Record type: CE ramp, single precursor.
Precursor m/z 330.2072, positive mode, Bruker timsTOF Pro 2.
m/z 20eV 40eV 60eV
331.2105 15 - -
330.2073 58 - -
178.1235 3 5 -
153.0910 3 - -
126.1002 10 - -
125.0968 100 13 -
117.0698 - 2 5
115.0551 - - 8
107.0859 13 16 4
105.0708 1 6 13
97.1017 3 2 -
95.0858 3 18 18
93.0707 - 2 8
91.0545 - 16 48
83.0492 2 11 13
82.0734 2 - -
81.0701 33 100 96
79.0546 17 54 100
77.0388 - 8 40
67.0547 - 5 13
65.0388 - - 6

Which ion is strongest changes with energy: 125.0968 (C8H13O+) at the low end, 79.0546 (C6H7+) at the high end.
Adduct	[M+H]+
Fragments	125.0968 C8H13O+, 107.0859 C8H11+, 105.0708 C8H9+, 95.0858 C7H11+, 91.0545 C7H7+, 83.0492 C5H7O+, 81.0701 C6H9+, 79.0546 C6H7+
Formula	C20H27NO3
Smiles	C=CCC1(C(=O)N2CCOC(C)(c3ccccc3)C2)CCOCC1
